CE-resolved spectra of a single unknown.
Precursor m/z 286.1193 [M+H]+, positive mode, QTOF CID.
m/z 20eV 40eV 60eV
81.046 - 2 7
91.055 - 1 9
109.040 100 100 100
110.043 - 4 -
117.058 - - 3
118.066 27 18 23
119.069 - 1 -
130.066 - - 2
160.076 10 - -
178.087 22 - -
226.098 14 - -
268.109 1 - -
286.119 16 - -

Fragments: 226.098 C13H12N3O+; 178.087 C10H12NO2+; 118.066 C8H8N+; 109.040 C5H5N2O+
Formula: C15H15N3O3
Smiles: Cc1c[nH]nc1C(=O)N1CC(CC(=O)O)c2ccccc21
